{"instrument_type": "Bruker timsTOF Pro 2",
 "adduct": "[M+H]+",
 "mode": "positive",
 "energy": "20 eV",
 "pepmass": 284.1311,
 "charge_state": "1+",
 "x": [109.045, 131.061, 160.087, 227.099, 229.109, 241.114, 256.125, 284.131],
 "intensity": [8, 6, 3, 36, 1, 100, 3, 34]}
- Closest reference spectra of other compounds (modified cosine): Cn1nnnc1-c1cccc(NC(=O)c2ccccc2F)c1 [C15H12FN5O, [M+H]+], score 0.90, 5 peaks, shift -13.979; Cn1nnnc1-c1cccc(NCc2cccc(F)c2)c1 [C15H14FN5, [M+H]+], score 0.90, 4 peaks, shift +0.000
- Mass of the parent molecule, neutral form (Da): 283.1233
- Proposed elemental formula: C15H14FN5
- Going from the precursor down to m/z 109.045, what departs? C8H9N5
- Candidate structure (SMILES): c1(F)ccccc1CNc1cccc(-c2nnnn2C)c1
- Identify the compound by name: N-[(2-fluorophenyl)methyl]-3-(1-methyl-1H-1,2,3,4-tetrazol-5-yl)aniline
